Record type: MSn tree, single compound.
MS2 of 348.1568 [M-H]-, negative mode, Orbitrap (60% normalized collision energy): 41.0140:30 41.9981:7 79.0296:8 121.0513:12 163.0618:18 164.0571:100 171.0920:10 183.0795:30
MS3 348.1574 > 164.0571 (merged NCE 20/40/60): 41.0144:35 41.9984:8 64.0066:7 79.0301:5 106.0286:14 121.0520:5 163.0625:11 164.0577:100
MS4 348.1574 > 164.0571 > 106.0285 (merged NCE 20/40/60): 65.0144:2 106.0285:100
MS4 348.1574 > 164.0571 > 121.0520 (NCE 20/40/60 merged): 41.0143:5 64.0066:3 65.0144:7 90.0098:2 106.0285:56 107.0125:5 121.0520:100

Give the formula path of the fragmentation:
C18H18N7O- -(C12H12N2)-> C6H6N5O- -(C2H4NO)-> C4H2N4-
C18H18N7O- -(C12H12N2)-> C6H6N5O- -(CHNO)-> C5H5N4-
1. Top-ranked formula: C18H19N7O
2. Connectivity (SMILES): Cc1ccc(C)c(-n2ncc(Nc3nc4c(cnn4C)c(=O)[nH]3)c2C)c1
